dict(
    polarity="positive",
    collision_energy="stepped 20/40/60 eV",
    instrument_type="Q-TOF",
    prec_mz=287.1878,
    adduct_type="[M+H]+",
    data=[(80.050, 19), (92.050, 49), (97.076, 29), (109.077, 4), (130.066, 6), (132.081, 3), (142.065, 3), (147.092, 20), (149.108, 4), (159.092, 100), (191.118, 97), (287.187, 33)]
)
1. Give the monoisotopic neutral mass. 286.1794
2. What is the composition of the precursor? C16H23N4O+
3. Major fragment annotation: 191.118 C11H15N2O+, 159.092 C10H11N2+, 92.050 C6H6N+
4. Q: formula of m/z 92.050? C6H6N+
5. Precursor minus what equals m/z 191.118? C5H8N2
6. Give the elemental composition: C16H22N4O
7. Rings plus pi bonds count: 8
8. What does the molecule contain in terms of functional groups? methoxy; tertiary amine; pyridine; pyrrolidine; imidazole
9. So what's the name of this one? 2-{[(2S,4R)-2-(4,5-dimethyl-1H-imidazol-2-yl)-4-methoxypyrrolidin-1-yl]methyl}pyridine
10. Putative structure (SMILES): COC1CC(c2nc(C)c(C)[nH]2)N(Cc2ccccn2)C1
